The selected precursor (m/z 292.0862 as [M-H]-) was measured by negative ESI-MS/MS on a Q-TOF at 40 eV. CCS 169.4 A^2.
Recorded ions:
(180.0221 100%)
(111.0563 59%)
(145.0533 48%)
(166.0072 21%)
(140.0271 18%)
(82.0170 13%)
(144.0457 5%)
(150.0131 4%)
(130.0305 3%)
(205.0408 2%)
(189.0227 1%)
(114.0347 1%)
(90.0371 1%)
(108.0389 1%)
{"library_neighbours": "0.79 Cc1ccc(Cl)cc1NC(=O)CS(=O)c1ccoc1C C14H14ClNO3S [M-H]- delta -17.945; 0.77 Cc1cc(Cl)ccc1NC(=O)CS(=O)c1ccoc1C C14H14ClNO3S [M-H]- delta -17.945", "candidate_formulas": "C9H13F2N5O4 (-0.3 ppm), C14H16ClN3O2 (+1.3 ppm), C7H18F3N5S2 (-7.2 ppm), C7H10F3N9O (-8.7 ppm), C15H19NOS2 (+9.1 ppm); 38 CHNOPSFCl formulas within 10 ppm", "formula": "C14H16ClN3O2", "rdbe": "8", "smiles": "CCn1cc(OCC(=O)Nc2cc(Cl)ccc2C)cn1", "name": "N-(5-chloro-2-methylphenyl)-2-[(1-ethyl-1H-pyrazol-4-yl)oxy]acetamide"}
